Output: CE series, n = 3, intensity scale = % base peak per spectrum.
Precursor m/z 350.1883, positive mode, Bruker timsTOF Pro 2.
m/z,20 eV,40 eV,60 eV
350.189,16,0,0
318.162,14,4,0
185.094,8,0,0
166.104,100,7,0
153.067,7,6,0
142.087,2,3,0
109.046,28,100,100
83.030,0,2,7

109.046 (C7H6F+) becomes the base peak at high energy, while 166.104 (C10H13FN+) holds that role at low energy.
Question: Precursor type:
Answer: [M+H]+
Question: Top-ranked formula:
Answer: C18H24FN3O3
Question: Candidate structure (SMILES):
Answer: COC(=O)N1CCCC(NC(=O)N(Cc2ccccc2F)C2CC2)C1
Question: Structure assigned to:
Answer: methyl 3-({cyclopropyl[(2-fluorophenyl)methyl]carbamoyl}amino)piperidine-1-carboxylate
